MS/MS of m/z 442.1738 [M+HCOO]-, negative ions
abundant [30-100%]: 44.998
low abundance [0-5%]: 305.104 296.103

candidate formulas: C11H25FN9O4P (+1.2 ppm), C20H23N5O4 (+1.5 ppm), C16H28FNO9 (+2.0 ppm); 44 CHNOPSFCl formulas within 5 ppm
formula: C20H23N5O4
smiles: CCc1nnc(C2CC(O)CN2C(=O)C2=NN(c3cccc(C)c3)C(=O)CC2)o1
instrument: Orbitrap ID-X
collision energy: NCE 20
